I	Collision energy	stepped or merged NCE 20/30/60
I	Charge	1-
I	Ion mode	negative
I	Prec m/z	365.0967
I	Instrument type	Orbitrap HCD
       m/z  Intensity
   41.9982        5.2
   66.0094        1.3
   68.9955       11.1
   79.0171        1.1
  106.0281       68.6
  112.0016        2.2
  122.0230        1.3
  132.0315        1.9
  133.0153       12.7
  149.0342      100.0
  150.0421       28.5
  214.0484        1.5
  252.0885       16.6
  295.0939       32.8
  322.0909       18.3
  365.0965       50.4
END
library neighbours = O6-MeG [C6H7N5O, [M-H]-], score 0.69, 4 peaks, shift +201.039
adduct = [M-H]-
formula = C15H13F3N6O2
precursor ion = C15H12F3N6O2-
fragments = 295.0939 C14H11N6O2-, 150.0421 C5H4N5O-, 106.0281 C4H2N4-
diagnostic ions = 41.9982 = cyanate
smiles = Nc1nc(OCc2ccc(CNC(=O)C(F)(F)F)cc2)c2[nH]cnc2n1
